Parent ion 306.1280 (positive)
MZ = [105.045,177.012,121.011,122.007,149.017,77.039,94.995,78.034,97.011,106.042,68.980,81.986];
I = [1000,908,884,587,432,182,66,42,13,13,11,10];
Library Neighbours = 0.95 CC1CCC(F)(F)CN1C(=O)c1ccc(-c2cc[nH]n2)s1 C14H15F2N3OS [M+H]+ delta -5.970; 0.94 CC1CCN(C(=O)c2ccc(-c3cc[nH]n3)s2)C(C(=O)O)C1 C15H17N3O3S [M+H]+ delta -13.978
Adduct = [M+H]+
Candidate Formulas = C10H14F3N7O (-1.5 ppm), C15H19N3O2S (+3.0 ppm), C9H19ClF3N5O (-7.5 ppm), C7H18ClF2N7O2 (+9.4 ppm), C11H23Cl2F2N3 (-9.8 ppm); 41 CHNOPSFCl formulas within 10 ppm
Formula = C15H19N3O2S
Fragments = 177.012 C8H5N2OS+, 149.017 C7H5N2S+, 122.007 C6H4NS+, 94.995 C5H3S+, 78.034 C5H4N+
Rdbe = 8
Groups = amide, alcohol, pyrrolidine, thiophene, pyrazole
Smiles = CC(C)(O)C1CCCN1C(=O)c1ccc(-c2cc[nH]n2)s1
Instrument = Bruker timsTOF Pro 2
Collision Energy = 60 eV
